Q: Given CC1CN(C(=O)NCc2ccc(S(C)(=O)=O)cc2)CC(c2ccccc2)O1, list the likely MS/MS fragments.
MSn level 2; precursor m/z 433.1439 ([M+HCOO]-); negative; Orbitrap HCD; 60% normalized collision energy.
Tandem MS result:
44.9979:100 119.0501:10 132.0817:31 155.0172:10
